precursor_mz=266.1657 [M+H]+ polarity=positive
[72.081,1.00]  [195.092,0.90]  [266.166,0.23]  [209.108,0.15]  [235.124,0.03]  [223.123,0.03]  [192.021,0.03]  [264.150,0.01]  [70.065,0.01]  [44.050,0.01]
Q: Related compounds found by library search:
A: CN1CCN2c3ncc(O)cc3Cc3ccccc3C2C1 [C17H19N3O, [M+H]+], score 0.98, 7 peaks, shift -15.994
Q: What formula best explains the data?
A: C17H19N3
Q: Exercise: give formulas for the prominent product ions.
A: 209.108 C14H13N2+, 195.092 C13H11N2+, 72.081 C4H10N+
Q: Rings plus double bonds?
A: 10
Q: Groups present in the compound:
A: tertiary amine, benzene ring, pyridine, piperazine
Q: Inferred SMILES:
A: CN1CCN2c3ncccc3Cc3ccccc3C2C1
Q: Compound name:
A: mirtazapine
Q: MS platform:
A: Orbitrap ID-X
Q: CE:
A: NCE 30
